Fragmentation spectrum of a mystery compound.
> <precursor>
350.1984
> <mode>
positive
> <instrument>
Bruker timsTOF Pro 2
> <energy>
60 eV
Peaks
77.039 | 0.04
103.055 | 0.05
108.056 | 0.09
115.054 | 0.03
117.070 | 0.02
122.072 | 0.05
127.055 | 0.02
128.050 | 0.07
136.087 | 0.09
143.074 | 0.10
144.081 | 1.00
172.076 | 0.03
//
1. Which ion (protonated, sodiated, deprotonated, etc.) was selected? [M+H]+
2. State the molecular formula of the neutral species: C20H23N5O
3. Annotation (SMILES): c1cccc2c1c(CC(=O)N1CCCN(c3cccnn3)CC1)cn2C
4. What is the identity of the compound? 2-(1-methyl-1H-indol-3-yl)-1-[4-(pyridazin-3-yl)-1,4-diazepan-1-yl]ethan-1-one
